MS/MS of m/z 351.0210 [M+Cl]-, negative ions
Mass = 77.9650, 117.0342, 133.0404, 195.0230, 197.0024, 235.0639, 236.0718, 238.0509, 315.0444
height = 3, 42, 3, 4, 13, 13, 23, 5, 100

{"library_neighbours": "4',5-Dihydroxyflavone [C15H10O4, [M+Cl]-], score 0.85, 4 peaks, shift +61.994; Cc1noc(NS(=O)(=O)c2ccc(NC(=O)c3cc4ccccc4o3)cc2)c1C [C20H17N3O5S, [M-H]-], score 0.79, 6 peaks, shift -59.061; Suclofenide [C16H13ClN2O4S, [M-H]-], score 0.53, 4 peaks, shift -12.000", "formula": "C15H12N2O4S", "precursor_ion": "C15H12ClN2O4S-", "fragments": "315.0444 C15H11N2O4S-, 236.0718 C15H10NO2-, 117.0342 C8H5O-", "smiles": "NS(=O)(=O)c1ccc(Nc2cc(=O)oc3ccccc23)cc1", "instrument": "Orbitrap ID-X", "collision_energy": "stepped or merged NCE 15/20/60"}
